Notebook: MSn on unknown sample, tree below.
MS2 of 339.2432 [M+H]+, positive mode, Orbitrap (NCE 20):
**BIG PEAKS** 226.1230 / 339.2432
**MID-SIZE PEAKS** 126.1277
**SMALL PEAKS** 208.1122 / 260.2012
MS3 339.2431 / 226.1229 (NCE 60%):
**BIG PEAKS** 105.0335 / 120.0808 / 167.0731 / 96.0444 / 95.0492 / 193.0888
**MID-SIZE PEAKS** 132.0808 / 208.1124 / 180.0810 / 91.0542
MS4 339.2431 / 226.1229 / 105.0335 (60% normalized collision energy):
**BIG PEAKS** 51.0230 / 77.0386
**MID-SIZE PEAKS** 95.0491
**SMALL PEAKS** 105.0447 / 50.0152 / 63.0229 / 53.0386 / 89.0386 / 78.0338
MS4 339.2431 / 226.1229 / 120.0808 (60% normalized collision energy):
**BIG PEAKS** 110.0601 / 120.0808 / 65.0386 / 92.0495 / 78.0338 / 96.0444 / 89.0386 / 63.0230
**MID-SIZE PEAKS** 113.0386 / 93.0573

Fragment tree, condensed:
C22H31N2O+, minus C7H15N gives C15H16NO+, minus C8H11N gives C7H5O+
C22H31N2O+, minus C7H15N gives C15H16NO+, minus C7H6O gives C8H10N+
Formula	C22H30N2O
Name	Pirmenol
Smiles	CC1CCCC(C)N1CCCC(O)(c1ccccc1)c1ccccn1
